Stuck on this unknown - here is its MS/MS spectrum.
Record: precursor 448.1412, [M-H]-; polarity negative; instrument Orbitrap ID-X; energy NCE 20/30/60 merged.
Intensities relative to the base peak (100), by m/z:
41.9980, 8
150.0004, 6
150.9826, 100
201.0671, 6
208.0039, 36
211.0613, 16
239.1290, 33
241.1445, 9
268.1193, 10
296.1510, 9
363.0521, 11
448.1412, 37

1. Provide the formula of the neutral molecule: C21H22F3N5OS
2. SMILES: O=C(c1ccc(C(F)(F)F)s1)N1CCC2(C1)Nc1cccnc1N=C2NC1CCCC1
